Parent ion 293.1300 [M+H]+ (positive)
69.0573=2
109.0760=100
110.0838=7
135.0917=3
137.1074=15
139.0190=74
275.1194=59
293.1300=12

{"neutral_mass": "292.1223", "candidate_formulas": "C7H19ClF2N6O2 (+0.4 ppm), C15H17FN2O3 (+1.4 ppm), C12H21ClF4O (+3.5 ppm); 17 CHNOPSFCl formulas within 5 ppm", "formula": "C15H17FN2O3", "fragments": "275.1194 C15H16FN2O2+; 139.0190 C7H4FO2+; 109.0760 C6H9N2+", "smiles": "Cc1n[nH]c(C)c1CCCOc1cc(C(=O)O)ccc1F", "name": "Acoramidis", "instrument": "Orbitrap ID-X", "collision_energy": "NCE 30"}
